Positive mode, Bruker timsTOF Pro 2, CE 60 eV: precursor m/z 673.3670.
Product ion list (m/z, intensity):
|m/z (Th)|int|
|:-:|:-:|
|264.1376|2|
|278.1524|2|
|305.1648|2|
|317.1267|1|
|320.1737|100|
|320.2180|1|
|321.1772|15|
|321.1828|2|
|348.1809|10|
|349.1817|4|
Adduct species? [2M+Na]+. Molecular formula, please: C18H23N5O. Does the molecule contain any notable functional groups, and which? amide; benzene ring; piperidine. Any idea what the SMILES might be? O=C(N1CCCC(c2nnn[nH]2)C1)C1(Cc2ccccc2)CCC1.
